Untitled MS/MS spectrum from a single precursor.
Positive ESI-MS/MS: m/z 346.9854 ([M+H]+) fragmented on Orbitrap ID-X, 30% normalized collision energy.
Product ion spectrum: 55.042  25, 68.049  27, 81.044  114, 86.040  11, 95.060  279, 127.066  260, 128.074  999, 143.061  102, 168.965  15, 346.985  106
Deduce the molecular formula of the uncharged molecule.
C12H12BrFN2O2S
Output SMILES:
O=S(=O)(Cc1cnn(CCF)c1)c1ccccc1Br
